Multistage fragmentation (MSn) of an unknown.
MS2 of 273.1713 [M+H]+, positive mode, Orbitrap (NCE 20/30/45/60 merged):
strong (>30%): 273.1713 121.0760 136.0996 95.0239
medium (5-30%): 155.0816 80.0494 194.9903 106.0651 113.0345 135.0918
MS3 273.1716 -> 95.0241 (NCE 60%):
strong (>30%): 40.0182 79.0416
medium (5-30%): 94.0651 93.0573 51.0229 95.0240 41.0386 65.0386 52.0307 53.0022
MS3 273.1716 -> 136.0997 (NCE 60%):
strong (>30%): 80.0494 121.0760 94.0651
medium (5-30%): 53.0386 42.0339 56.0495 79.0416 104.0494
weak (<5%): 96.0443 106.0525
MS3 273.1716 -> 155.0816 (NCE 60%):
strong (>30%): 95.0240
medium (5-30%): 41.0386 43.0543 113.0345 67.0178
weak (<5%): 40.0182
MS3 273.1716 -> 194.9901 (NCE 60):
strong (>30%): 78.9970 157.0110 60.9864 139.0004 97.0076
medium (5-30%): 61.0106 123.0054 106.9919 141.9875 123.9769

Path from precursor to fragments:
C15H21N4O+ -(C11H18N2)-> C4H3N2O+
C15H21N4O+ -(C7H9N2O)-> C8H12N2+
{"formula": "C15H20N4O", "smiles": "CC(c1ccncc1)N(C)C(=O)c1ccn(C(C)C)n1"}
